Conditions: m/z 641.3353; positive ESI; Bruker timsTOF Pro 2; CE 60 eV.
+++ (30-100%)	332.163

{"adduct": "[2M+Na]+", "formula": "C20H23NO2", "fragments": "332.163 C20H23NNaO2+"}
